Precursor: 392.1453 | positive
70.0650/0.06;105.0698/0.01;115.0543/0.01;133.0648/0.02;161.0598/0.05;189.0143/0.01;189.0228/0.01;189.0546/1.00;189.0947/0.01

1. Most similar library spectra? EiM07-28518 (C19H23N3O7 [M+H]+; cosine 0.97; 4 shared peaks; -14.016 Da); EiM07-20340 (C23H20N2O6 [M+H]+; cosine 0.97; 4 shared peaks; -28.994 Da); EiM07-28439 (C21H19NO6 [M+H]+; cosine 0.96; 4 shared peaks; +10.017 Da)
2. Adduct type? [M+H]+
3. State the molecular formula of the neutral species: C18H21N3O7
4. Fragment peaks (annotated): 189.0546 C11H9O3+, 161.0598 C10H9O2+, 70.0650 C4H8N+
5. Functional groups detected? carboxylic acid; amide; phenol; urea; benzene ring
6. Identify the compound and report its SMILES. Cc1c(CC(=O)NC(CCCNC(N)=O)C(=O)O)c(=O)oc2cc(O)ccc12
7. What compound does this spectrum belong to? EiM07-20341
8. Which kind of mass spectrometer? Orbitrap ID-X
9. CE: 60% (normalized)
